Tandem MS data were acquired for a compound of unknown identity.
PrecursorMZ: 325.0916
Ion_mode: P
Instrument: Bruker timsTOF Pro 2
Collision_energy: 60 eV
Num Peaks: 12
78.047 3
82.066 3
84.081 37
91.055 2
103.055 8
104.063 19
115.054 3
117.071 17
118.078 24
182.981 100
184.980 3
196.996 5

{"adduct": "[M+H]+", "neutral_mass": "324.0837", "precursor_ion": "C15H22BrN2O+", "diagnostic_ions": "91.055 = benzyl/tropylium", "formula": "C15H21BrN2O", "smiles": "c1(C)cc(CCC(=O)NCC2CCCN2)ccc1Br"}
